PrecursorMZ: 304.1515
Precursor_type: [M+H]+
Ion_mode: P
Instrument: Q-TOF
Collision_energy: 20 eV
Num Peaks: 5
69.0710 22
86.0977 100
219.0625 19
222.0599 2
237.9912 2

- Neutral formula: C13H17N7O2
- What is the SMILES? CC(C)(C)C(NCc1ccon1)c1nc(-c2nnc[nH]2)no1
- Annotated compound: {2,2-dimethyl-1-[3-(4H-1,2,4-triazol-3-yl)-1,2,4-oxadiazol-5-yl]propyl}[(1,2-oxazol-3-yl)methyl]amine
